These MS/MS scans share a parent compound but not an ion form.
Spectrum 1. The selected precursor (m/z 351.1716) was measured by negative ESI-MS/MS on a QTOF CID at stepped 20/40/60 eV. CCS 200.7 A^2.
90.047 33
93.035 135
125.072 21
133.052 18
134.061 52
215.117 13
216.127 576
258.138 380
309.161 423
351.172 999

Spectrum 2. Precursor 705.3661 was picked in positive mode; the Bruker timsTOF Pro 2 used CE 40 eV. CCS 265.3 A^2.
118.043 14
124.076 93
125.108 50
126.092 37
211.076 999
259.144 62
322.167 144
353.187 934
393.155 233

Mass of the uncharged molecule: 352.1789 from 351.1716 as [M-H]-, 352.1794 from 705.3661 as [2M+H]+.
1. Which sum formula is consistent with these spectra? C21H24N2O3
2. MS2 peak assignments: from the [M-H]- precursor, 309.161 C19H21N2O2-; 258.138 C15H18N2O2-; 216.127 C13H16N2O-; 134.061 C8H8NO-; 93.035 C6H5O-
3. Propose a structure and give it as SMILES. CC(=O)N1CCC(NC(=O)c2ccc(COc3ccccc3)cc2)CC1
